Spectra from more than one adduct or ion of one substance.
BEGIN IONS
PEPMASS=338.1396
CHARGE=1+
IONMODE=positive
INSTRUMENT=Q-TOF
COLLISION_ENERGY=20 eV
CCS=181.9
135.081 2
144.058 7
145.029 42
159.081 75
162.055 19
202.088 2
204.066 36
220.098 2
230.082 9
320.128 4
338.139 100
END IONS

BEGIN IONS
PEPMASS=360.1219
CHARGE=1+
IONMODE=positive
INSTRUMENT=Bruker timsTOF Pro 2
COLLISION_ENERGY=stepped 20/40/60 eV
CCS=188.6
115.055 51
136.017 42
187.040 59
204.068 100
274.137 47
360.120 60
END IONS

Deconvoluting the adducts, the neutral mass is 337.1323 from 338.1396 as [M+H]+, 337.1327 from 360.1219 as [M+Na]+.
Question: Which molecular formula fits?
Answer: C20H19NO4
Question: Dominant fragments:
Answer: from the [M+H]+ precursor, 230.082 C13H12NO3+; 204.066 C11H10NO3+; 162.055 C9H8NO2+; 159.081 C11H11O+; 145.029 C9H5O2+
Question: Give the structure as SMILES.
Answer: c1cccc2cc(C(=O)N3CC(O)CC3c3cccc(OC)c3)oc12
